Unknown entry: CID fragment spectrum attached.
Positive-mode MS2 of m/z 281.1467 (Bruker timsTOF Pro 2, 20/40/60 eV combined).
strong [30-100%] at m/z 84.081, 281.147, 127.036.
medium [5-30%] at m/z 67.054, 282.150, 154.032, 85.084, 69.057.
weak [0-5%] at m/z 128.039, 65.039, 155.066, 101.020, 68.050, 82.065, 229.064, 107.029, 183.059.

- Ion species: [M+H-H2O]+
- Neutral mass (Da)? 298.1493
- Fragment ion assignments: 127.036 C7H5F2+; 84.081 C5H10N+; 69.057 C4H7N+; 67.054 C5H7+; 65.039 C5H5+
- Peak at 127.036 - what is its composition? C7H5F2+
- Give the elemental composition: C15H20F2N2O2
- Sum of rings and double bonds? 6
- Assigned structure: CC(CNC(=O)NCC(O)C1CC1)c1ccc(F)c(F)c1
- Compound: 3-(2-cyclopropyl-2-hydroxyethyl)-1-[2-(3,4-difluorophenyl)propyl]urea
